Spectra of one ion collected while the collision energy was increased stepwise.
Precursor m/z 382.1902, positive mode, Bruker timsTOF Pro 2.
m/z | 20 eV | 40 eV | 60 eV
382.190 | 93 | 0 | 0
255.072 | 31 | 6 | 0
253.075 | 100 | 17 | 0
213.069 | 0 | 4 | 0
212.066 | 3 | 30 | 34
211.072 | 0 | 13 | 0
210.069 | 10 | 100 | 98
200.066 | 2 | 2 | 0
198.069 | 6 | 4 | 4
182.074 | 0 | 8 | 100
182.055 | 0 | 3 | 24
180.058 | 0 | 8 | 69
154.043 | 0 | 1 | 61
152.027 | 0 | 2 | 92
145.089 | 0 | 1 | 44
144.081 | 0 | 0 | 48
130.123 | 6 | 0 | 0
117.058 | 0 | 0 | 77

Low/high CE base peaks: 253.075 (C12H14ClN2O2+) / 182.074 (C10H13ClN+).
- Ion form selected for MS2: [M+H]+
- Main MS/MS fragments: 253.075 C12H14ClN2O2+, 210.069 C11H13ClNO+, 182.074 C10H13ClN+, 180.058 C10H11ClN+, 154.043 C8H9ClN+, 152.027 C8H7ClN+, 145.089 C10H11N+, 144.081 C10H10N+
- Empirical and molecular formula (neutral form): C19H28ClN3O3
- What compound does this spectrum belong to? 1-{[5-chloro-2-(morpholin-4-yl)phenyl]methyl}-3-[(2,2-dimethyloxolan-3-yl)methyl]urea
- Candidate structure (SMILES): CC1(C)OCCC1CNC(=O)NCc1cc(Cl)ccc1N1CCOCC1
